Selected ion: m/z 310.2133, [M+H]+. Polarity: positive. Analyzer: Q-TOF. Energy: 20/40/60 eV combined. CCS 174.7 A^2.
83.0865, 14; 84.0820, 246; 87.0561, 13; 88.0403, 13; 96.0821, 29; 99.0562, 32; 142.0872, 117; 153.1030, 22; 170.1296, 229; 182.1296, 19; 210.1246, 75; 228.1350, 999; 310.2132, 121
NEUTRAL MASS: 309.2052
FORMULA: C16H27N3O3
SMILES: O=C(COC1CCCCC1)N1CCCC(N2CCNC2=O)C1
